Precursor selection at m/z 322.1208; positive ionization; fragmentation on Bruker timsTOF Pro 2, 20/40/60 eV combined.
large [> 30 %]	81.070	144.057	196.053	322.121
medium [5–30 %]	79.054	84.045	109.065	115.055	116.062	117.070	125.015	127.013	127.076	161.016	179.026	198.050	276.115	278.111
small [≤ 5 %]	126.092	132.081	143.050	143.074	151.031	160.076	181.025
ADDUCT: [M+H]+
CANDIDATE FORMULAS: C17H20ClNO3 (+1.1 ppm), C15H16F5NO (-5.2 ppm), C10H22F2NO6P (-5.5 ppm), C10H14F3N7O2 (-8.0 ppm); 51 CHNOPSFCl formulas within 10 ppm
FORMULA: C17H20ClNO3
FRAGMENTS: 276.115 C16H19ClNO+, 196.053 C10H11ClNO+, 125.015 C7H6Cl+, 115.055 C9H7+, 81.070 C6H9+
NEUTRAL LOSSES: CH2O2 (formic acid (or H2O + CO)) to 276.115
NAME: 4-[2-(2-chlorophenyl)cyclopropaneamido]cyclohexane-1-carboxylic acid
SMILES: O=C(O)C1CCC(NC(=O)C2CC2c2ccccc2Cl)CC1
